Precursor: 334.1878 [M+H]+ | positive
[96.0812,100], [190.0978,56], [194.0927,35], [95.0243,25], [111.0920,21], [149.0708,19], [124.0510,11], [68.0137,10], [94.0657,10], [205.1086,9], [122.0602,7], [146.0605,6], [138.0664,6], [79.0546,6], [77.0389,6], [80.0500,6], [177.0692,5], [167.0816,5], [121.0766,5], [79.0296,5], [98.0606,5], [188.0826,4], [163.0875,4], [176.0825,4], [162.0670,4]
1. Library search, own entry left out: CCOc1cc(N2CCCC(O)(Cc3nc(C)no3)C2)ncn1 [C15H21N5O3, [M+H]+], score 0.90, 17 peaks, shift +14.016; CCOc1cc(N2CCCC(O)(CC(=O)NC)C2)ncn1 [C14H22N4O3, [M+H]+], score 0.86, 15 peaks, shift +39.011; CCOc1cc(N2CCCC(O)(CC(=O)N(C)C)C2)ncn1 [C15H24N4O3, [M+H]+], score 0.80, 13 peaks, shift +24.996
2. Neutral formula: C16H23N5O3
3. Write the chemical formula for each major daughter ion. 194.0927 C9H12N3O2+, 190.0978 C10H12N3O+, 111.0920 C6H11N2+, 96.0812 C6H10N+, 95.0243 C4H3N2O+
4. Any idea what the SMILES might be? Cc1noc(CC2(O)CCCN(c3cc(OC(C)C)ncn3)C2)n1
5. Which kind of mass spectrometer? Bruker timsTOF Pro 2
6. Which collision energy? 60 eV
7. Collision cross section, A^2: 178.1
